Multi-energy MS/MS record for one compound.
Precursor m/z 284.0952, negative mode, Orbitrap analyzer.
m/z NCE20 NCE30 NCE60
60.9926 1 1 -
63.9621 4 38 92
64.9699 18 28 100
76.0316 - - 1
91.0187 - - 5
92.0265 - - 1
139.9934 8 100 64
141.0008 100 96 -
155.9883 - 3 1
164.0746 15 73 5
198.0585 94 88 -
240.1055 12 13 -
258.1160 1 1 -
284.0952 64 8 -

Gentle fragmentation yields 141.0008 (C6H5O2S-) as the main ion, while stronger fragmentation makes 64.9699 (HO2S-) the main ion.
Q: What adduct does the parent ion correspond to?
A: [M-H]-
Q: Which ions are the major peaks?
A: 240.1055 C12H18NO2S-, 198.0585 C9H12NO2S-, 164.0746 C6H14NO2S-, 141.0008 C6H5O2S-, 139.9934 C6H4O2S-, 64.9699 HO2S-, 63.9621 O2S-
Q: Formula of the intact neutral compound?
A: C13H19NO4S
Q: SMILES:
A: CCCN(CCC)S(=O)(=O)c1ccc(C(=O)O)cc1
Q: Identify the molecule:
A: probenecid
